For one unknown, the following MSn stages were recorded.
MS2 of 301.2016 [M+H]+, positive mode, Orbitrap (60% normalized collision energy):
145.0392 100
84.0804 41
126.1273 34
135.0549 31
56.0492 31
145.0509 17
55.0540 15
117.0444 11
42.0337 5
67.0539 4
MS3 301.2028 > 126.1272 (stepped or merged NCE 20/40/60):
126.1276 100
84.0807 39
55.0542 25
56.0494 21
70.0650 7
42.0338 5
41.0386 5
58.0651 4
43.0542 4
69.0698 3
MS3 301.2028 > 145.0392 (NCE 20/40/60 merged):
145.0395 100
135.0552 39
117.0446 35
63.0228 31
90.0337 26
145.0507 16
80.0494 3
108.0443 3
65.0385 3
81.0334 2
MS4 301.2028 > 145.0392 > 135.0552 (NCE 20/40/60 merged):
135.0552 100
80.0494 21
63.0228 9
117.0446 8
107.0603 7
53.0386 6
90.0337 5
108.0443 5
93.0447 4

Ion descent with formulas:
C17H25N4O+ -(C9H9N3O)-> C8H16N+
C17H25N4O+ -(C9H20N2)-> C8H5N2O+
1. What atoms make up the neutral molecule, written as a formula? C17H24N4O
2. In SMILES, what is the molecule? CC(C)N1CCC(N(C)C(=O)c2cnc3[nH]ccc3c2)CC1
